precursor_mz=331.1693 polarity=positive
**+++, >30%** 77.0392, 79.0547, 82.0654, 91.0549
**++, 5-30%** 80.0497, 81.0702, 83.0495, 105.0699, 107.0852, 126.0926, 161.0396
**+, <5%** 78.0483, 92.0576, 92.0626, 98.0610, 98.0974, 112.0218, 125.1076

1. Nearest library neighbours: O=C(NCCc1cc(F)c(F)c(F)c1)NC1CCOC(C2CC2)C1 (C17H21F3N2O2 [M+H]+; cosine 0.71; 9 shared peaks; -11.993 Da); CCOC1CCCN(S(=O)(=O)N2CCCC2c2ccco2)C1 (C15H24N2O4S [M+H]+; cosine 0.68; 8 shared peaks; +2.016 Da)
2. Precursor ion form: [M+H]+
3. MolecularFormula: C15H26N2O4S
4. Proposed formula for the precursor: C15H27N2O4S+
5. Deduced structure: C1CC(C2CC2)OC1CS(=O)(=O)N1CCC(CC(N)=O)CC1
6. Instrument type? Bruker timsTOF Pro 2
7. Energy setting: 60 eV
8. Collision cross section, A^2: 171.1
